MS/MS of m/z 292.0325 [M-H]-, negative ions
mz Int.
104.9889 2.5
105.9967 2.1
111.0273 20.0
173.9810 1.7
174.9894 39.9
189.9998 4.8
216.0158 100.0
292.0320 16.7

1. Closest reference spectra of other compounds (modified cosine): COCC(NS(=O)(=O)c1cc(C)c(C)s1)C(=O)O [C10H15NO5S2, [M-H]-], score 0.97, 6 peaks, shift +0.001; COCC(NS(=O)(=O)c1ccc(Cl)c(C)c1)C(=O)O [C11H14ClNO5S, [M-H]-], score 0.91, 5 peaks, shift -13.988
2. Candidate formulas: C6H11F4N5S2 (+2.0 ppm), C10H15NO5S2 (+2.1 ppm), C7H11ClF3N3O4 (+2.6 ppm); 53 CHNOPSFCl formulas within 10 ppm
3. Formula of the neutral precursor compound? C10H15NO5S2
4. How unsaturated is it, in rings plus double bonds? 4
5. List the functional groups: carboxylic acid; methoxy; sulfonamide; thiophene
6. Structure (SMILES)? COCC(NS(=O)(=O)c1sc(C)cc1C)C(=O)O
7. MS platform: Bruker timsTOF Pro 2
8. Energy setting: 20 eV
9. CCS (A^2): 161.6
